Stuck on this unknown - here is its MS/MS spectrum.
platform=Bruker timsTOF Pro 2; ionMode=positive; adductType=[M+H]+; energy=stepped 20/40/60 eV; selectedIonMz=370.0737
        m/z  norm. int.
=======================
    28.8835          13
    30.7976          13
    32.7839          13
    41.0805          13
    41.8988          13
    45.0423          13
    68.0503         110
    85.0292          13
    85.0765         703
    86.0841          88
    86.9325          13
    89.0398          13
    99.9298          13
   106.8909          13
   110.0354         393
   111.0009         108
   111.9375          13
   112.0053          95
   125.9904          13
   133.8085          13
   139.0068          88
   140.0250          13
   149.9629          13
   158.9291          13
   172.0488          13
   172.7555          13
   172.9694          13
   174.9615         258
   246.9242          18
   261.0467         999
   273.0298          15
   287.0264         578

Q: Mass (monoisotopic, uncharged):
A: 369.0662
Q: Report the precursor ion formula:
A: C14H17ClN5O3S+
Q: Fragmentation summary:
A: 287.0264 C11H12ClN2O3S+; 261.0467 C10H14ClN2O2S+; 174.9615 C6H4ClO2S+; 110.0354 C4H4N3O+; 85.0765 C4H9N2+
Q: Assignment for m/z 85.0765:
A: C4H9N2+
Q: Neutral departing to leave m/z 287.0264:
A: C3H5N3
Q: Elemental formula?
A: C14H16ClN5O3S
Q: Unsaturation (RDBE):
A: 9
Q: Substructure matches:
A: sulfonamide; urea; benzene ring; piperazine; pyrazole; aryl chloride
Q: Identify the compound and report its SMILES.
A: O=C(Nc1cn[nH]c1)N1CCN(S(=O)(=O)c2ccccc2Cl)CC1
Q: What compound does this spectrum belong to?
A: 4-(2-chlorobenzenesulfonyl)-N-(1H-pyrazol-4-yl)piperazine-1-carboxamide
